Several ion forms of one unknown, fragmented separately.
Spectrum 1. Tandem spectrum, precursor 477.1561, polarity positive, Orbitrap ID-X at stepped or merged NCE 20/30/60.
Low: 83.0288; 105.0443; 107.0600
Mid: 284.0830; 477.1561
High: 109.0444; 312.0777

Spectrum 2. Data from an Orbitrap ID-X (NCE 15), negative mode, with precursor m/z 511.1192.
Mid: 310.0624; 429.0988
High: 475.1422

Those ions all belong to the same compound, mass 476.1488 from 477.1561 as [M+H]+; 476.1498 from 511.1192 as [M+Cl]-.
{"formula": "C25H21FN4O5", "fragments": "from the [M+Cl]- precursor, 475.1422 C25H20FN4O5-", "smiles": "CCOC(=O)c1ccccc1NC(=O)Cn1c(=O)n(Cc2ccc(F)cc2)c(=O)c2ncccc21"}
